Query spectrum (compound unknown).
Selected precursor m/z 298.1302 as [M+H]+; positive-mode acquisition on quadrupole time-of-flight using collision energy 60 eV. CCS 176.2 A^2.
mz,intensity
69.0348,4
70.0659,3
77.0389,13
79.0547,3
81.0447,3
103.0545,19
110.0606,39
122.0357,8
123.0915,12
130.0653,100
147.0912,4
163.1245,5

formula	C15H15N5O2
smiles	NC(=O)Cn1cc(NC(=O)Cc2c[nH]c3ccccc23)cn1
